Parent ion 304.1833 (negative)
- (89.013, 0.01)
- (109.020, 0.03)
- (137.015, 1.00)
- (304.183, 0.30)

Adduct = [M-H]-
Candidate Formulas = C17H24FN3O (+0.8 ppm), C7H22F3N9O (+2.1 ppm), C14H25F2N3O2 (-3.0 ppm), C9H23N9O3 (-5.9 ppm); 12 CHNOPSFCl formulas within 10 ppm
Formula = C17H24FN3O
Smiles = CC1CCN(C(=O)Nc2ccc(F)nc2)CC12CCCCC2
Instrument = Bruker timsTOF Pro 2
Collision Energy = 40 eV
Ccs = 184.7
